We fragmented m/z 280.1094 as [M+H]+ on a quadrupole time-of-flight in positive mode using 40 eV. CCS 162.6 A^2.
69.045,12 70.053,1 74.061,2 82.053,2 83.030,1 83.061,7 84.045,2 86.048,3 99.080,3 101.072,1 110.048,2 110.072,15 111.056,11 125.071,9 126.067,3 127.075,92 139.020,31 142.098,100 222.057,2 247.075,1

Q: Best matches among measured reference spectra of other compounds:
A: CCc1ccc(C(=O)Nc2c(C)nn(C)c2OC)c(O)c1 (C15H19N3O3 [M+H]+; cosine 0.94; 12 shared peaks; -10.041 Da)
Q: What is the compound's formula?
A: C13H14FN3O3
Q: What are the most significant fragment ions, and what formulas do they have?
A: 142.098 C6H12N3O+, 139.020 C7H4FO2+, 126.067 C5H8N3O+, 125.071 C6H9N2O+, 83.061 C4H7N2+
Q: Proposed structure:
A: COc1c(NC(=O)c2c(O)cccc2F)c(C)nn1C
